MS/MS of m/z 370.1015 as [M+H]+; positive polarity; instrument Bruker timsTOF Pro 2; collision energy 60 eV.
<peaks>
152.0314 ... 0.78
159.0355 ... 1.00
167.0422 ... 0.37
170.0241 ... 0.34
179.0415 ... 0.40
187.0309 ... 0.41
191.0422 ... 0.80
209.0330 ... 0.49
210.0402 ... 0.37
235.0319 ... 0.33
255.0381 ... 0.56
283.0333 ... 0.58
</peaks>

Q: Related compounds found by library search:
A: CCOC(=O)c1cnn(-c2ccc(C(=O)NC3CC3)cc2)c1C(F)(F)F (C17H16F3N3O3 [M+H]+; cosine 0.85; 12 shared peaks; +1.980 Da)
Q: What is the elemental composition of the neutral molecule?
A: C16H14F3N3O4
Q: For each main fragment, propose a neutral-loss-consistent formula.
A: 283.0333 C12H6F3N2O3+; 255.0381 C11H6F3N2O2+; 235.0319 C11H5F2N2O2+; 210.0402 C10H5F3N2+; 209.0330 C10H4F3N2+; 170.0241 C10H4NO2+
Q: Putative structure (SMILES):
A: O=C(O)c1cnn(-c2ccc(C(=O)N3CCOCC3)cc2)c1C(F)(F)F
Q: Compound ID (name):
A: 1-[4-(morpholine-4-carbonyl)phenyl]-5-(trifluoromethyl)-1H-pyrazole-4-carboxylic acid
